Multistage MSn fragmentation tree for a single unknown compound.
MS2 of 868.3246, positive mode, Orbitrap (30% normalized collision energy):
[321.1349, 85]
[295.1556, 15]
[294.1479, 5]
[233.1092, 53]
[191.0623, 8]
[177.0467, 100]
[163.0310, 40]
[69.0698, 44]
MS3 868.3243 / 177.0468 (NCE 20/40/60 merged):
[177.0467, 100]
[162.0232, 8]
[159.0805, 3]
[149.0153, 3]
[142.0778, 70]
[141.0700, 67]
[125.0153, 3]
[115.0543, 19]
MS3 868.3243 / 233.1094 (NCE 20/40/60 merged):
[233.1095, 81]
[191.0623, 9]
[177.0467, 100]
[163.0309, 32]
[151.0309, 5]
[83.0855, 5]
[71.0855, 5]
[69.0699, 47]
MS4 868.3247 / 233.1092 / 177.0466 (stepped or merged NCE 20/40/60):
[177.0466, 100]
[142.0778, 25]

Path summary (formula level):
C45H51ClN7O7S+, minus C30H33N7O7S gives C15H18Cl+, minus C4H8 gives C11H10Cl+
What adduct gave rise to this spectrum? [M+H]+. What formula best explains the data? C45H50ClN7O7S. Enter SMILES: CC1(C)CCC(CN2CCN(c3ccc(C(=O)NS(=O)(=O)c4ccc(NCC5CCOCC5)c([N+](=O)[O-])c4)c(Oc4cnc5[nH]ccc5c4)c3)CC2)=C(c2ccc(Cl)cc2)C1. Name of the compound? Venetoclax.
